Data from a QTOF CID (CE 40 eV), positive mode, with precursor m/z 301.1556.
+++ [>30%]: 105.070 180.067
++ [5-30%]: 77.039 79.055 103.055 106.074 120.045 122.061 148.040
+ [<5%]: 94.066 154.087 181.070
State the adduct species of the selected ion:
[M+H]+
What's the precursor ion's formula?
C17H21N2O3+
Any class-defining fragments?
77.039 = phenyl
What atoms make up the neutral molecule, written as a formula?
C17H20N2O3
RDB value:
9
Annotated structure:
COC(=O)c1c(C)[nH]c(C(=O)NC(C)c2ccccc2)c1C
